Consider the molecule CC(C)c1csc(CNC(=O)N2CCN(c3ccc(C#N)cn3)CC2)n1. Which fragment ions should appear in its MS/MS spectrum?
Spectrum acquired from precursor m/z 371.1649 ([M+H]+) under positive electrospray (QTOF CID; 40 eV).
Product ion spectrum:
	79.055/2.5
	85.011/2.2
	99.027/3.3
	113.043/2.2
	140.054/100.0 (C7H10NS+)
	142.050/4.7
	146.072/9.7 (C8H8N3+)
	172.087/4.1 (C10H10N3+)
	173.084/3.7
	183.059/18.6 (C8H11N2OS+)
	189.114/2.7 (C10H13N4+)
	215.093/2.3 (C11H11N4O+)
